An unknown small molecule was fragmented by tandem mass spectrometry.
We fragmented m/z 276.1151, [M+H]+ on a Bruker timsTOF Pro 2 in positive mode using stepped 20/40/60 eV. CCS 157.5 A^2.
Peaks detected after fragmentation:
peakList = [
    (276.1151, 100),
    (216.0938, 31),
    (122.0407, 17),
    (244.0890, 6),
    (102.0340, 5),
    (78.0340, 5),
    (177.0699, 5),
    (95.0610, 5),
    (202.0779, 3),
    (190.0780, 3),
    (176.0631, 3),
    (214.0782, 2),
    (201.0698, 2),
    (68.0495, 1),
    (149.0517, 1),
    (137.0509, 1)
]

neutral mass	275.1070
precursor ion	C14H15FN3O2+
fragments	244.0890 C13H11FN3O+, 216.0938 C12H11FN3+, 202.0779 C11H9FN3+
formula	C14H14FN3O2
rdbe	9
groups	ester, methoxy, benzene ring, aryl fluoride
smiles	COC(=O)C1CCc2nnc(-c3ccccc3F)n2C1
